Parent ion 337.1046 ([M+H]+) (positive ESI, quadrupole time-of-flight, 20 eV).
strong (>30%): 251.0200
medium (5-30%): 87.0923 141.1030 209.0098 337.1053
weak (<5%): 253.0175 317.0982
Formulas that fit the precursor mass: C12H23ClF2O4S (-0.1 ppm), C9H18ClN8O2P (-1.7 ppm), C13H16ClF3N4O (+2.5 ppm), C15H25ClO2S2 (-3.4 ppm), C15H16N2O7 (+4.7 ppm); 90 CHNOPSFCl formulas within 10 ppm. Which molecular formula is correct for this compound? C13H16ClF3N4O. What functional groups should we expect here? amide, secondary amine, pyridine, piperazine, trifluoromethyl, aryl chloride. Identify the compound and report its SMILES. O=C(CCNc1ncc(C(F)(F)F)cc1Cl)N1CCNCC1.
